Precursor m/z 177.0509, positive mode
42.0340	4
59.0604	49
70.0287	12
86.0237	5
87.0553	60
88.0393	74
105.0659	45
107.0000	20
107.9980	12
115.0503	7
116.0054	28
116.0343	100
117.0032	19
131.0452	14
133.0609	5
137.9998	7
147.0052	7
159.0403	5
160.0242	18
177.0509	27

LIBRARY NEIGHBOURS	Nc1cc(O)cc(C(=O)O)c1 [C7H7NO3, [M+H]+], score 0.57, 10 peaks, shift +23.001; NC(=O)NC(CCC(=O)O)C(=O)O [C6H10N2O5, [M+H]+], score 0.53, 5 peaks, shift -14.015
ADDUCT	[M+H]+
NEUTRAL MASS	176.0433
FORMULA	C5H8N2O5
PRECURSOR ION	C5H9N2O5+
NP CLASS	Amino acids and Peptides / Small peptides
SMILES	NC(CNC(=O)C(=O)O)C(=O)O
NAME	Dencichin
MAIN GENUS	Lathyrus
INSTRUMENT	Orbitrap ID-X
COLLISION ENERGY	NCE 15%
